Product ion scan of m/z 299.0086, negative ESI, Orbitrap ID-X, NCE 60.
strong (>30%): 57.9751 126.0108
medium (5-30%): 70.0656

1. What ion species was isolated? [M-H]-
2. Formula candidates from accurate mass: C12H4F4N2O3 (+0.2 ppm), C12H13ClN2OS2 (+0.3 ppm), C13H8F3O3P (-1.5 ppm), C9H5F5N2O4 (-3.6 ppm); 38 CHNOPSFCl formulas within 5 ppm
3. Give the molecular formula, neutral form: C12H13ClN2OS2
4. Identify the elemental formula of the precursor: C12H12ClN2OS2-
5. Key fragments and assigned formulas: 57.9751 CNS-
6. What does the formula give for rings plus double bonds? 7
7. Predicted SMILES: O=C(CCSC1=NCCS1)Nc1ccc(Cl)cc1
